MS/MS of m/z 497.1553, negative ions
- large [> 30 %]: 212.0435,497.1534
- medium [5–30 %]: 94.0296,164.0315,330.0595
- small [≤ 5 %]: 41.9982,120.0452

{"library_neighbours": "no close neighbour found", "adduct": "[M-H]-", "candidate_formulas": "C24H21F3N6O3 (-0.3 ppm), C18H23FN8O8 (+0.6 ppm), C32H22F4O (+3.8 ppm); 205 CHNOPSFCl formulas within 5 ppm", "formula": "C24H21F3N6O3", "fragments": "212.0435 C9H5F3N3-, 94.0296 C5H4NO-", "diagnostic_ions": "41.9982 = cyanate", "groups": "amide; pyridine; pyrazole; trifluoromethyl", "smiles": "CCOCCn1cc(C(=O)Nc2ccc(-n3nc(-c4cccnc4)cc3C(F)(F)F)cn2)ccc1=O", "instrument": "Orbitrap ID-X, MSn scans merged into one pseudo-MS2", "collision_energy": "stepped or merged NCE 20/40/45/60"}
